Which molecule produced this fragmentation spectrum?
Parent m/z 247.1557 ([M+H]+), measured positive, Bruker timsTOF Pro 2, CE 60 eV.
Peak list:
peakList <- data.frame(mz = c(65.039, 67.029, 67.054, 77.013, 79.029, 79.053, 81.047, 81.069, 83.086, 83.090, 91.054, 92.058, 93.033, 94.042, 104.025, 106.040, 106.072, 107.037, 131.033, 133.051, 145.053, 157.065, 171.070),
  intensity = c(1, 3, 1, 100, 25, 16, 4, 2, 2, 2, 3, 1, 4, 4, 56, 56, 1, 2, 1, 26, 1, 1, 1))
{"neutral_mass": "246.1481", "fragments": "106.040 C5H4N3+, 104.025 C5H2N3+, 77.013 C4HN2+", "formula": "C13H18N4O", "rdbe": "7", "groups": "aniline nitrogen; nitrile", "name": "5-({[(2R,3R)-2-(propan-2-yl)oxolan-3-yl]methyl}amino)pyrazine-2-carbonitrile", "smiles": "CC(C)C1OCCC1CNc1cnc(C#N)cn1"}
